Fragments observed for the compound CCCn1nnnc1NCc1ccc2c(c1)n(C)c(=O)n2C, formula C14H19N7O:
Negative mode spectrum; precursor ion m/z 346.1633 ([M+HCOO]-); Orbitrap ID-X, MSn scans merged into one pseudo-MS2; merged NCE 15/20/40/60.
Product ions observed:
strong (>30%): 42.0095 44.9977 300.1570 [C14H18N7O-]
weak (<5%): 93.0215
